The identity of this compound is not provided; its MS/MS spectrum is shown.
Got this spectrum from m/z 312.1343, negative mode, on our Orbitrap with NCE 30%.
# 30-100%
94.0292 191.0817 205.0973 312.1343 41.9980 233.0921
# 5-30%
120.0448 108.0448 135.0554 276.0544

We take [M-H]-, so the intact neutral weighs 312.1343 + 1.0073 = 313.1416 Da.
Neutral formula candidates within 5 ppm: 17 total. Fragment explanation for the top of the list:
C11H20N7O2P -0.1 ppm, 98%
C12H20ClN7O -0.7 ppm, 98%
C17H19N3O3 -3.4 ppm, 98%
Tied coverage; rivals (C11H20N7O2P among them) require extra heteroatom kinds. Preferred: C17H19N3O3, -3.4 ppm, RDBE 10.
Top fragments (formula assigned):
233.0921 C12H13N2O3-, loss of C5H5N
205.0973 C11H13N2O2-, loss of C6H5NO
191.0817 C10H11N2O2-, loss of C7H7NO
135.0554 C7H7N2O-, loss of C10H11NO2
120.0448 C7H6NO-, loss of C10H12N2O2
108.0448 C6H6NO-, loss of C11H12N2O2
94.0292 C5H4NO-, loss of C12H14N2O2
41.9980 CNO-, loss of C16H18N2O2; cyanate
Structural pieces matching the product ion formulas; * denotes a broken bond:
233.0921 *C(O)CNC(=O)c1ccnc(OCC2CC2)c1
205.0973 *CNC(=O)c1ccnc(OCC2CC2)c1
191.0817 *NC(=O)c1ccnc(OCC2CC2)c1
135.0554 *NCC(O)c1ccccn1
The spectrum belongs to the C17H19N3O3 compound C1(COc2cc(C(=O)NCC(O)c3ccccn3)ccn2)CC1.
Closely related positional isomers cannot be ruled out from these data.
